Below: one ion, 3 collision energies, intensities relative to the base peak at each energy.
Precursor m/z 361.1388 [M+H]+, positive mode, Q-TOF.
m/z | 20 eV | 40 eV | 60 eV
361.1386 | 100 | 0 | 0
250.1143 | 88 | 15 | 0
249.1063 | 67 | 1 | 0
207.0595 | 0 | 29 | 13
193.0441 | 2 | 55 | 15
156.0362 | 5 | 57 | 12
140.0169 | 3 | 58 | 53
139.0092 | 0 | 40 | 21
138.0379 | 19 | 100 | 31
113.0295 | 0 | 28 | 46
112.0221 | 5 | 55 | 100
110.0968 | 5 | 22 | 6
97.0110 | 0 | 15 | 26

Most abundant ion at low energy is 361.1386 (C19H22FN2O2S+); at high energy it is 112.0221 (C5H6NS+).
Exercise: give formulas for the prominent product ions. 140.0169 C6H6NOS+; 139.0092 C6H5NOS+; 113.0295 C5H7NS+; 112.0221 C5H6NS+; 110.0968 C7H12N+; 97.0110 C5H5S+
Formula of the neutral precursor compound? C19H21FN2O2S
Structure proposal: Cc1nc(COc2ccc(F)cc2)sc1C(=O)NCC1(C2CC2)CC1
